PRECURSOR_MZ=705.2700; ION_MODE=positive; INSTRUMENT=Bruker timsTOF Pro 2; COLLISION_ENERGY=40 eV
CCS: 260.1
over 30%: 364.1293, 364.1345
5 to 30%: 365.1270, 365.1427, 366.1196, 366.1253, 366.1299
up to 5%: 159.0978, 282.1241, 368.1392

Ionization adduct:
[2M+Na]+
Suggest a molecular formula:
C15H23N3O4S
